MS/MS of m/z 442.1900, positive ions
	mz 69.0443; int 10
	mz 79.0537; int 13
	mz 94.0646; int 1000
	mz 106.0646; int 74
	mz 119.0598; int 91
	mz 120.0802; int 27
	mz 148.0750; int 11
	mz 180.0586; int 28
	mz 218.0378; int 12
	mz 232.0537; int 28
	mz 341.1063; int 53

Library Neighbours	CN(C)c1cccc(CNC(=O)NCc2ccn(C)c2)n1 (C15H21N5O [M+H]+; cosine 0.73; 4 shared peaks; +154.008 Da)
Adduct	[M+H]+
Neutral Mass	441.1835
Candidate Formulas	C18H33Cl2F4NO2 (+0.6 ppm), C22H27N5O3S (-1.7 ppm), C19H29Cl2N7O (+3.8 ppm); 78 CHNOPSFCl formulas within 5 ppm
Formula	C22H27N5O3S
Fragments	341.1063 C17H17N4O2S+; 106.0646 C7H8N+; 94.0646 C6H8N+
Smiles	COc1ccc(-n2c(Cc3cccn3C)nnc2SCC(=O)NCC2CCCO2)cc1
Instrument	Orbitrap ID-X
Collision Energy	NCE 60%
